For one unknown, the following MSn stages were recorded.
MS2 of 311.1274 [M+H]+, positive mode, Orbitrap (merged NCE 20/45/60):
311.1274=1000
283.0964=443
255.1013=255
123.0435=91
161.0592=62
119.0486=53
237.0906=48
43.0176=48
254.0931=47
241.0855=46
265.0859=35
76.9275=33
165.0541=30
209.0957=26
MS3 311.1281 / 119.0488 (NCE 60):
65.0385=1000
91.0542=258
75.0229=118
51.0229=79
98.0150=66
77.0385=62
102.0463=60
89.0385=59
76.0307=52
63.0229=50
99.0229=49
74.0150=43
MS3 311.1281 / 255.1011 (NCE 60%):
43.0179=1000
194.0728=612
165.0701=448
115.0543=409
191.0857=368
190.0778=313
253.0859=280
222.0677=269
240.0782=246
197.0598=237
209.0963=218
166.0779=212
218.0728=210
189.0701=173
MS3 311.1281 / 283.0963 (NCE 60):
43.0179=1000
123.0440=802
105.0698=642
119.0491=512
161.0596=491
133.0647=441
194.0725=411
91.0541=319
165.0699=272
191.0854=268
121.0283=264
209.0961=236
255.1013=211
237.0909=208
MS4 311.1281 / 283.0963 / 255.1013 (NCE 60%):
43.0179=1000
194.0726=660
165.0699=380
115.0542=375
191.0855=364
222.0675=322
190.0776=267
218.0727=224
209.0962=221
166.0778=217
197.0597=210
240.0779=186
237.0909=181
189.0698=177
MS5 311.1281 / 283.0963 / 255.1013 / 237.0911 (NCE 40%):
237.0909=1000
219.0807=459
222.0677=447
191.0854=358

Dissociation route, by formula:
C19H19O4+, minus C3H4O gives C16H15O3+
C19H19O4+, minus C2H4 gives C17H15O4+, minus CO gives C16H15O3+, minus H2O gives C16H13O2+
Give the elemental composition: C19H18O4. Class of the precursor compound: Organoheterocyclic compounds / Cycloheptafurans. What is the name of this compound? 8-ethoxy-6-(4-hydroxyphenyl)-1,3-dimethyl-4H-cyclohepta[c]furan-4-one. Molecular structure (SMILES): CCOc1cc(-c2ccc(O)cc2)cc(=O)c2c(C)oc(C)c12.
